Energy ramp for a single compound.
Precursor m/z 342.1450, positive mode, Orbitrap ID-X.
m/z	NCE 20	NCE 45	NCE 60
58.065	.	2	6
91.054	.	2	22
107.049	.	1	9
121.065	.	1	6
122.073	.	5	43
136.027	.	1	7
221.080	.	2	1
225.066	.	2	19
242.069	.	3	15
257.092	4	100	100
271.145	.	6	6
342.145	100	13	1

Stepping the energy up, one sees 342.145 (C18H20N3O4+) lose its lead to 257.092 (C14H13N2O3+).
- PRECURSOR_TYPE: [M+H]+
- Based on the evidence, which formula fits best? C18H19N3O4
- Elucidated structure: CCC1NC(=O)N(c2ccc(Oc3ccc(C)c(OC)c3)nc2)C1=O
- Known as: AUT1
